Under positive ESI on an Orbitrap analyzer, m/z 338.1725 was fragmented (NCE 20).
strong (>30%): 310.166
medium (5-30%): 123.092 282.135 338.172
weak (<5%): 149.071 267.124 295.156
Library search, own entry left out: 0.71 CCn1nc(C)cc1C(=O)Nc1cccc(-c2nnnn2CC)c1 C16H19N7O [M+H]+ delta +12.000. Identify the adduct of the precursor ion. [M+H]+. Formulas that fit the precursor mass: C17H19N7O (+0.3 ppm), C9H20F5N7O (+0.8 ppm), C11H24ClF4N5 (-1.2 ppm), C16H23F4NO2 (-3.8 ppm), C15H24N5O2P (-4.6 ppm); 19 CHNOPSFCl formulas within 5 ppm. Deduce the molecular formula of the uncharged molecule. C17H19N7O. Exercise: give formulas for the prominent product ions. 123.092 C7H11N2+. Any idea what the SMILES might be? CCn1nnnc1-c1cccc(NC(=O)c2cnc3n2CCCC3)c1.
